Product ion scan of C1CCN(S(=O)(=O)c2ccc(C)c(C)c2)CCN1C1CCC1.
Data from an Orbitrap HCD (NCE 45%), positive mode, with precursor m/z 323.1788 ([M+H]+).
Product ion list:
44.049;0.25
55.054;0.84
58.065;0.22
70.065;0.28
82.065;0.31
83.073;0.66
98.084;0.18
99.092;0.32
111.092;0.13
113.107;0.20
153.116;0.16
169.032;0.16
209.061;0.48
269.133;1.00
281.133;0.15
323.180;0.56
